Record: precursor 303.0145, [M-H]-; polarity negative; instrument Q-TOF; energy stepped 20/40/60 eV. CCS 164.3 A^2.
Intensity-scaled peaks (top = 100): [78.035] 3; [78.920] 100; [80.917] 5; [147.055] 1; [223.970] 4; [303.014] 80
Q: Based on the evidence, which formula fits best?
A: C14H13BrN2O
Q: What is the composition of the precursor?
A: C14H12BrN2O-
Q: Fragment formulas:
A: 223.970 C9H7BrNO-, 78.920 Br-
Q: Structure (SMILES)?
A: CC(NC(=O)c1cccnc1)c1cccc(Br)c1
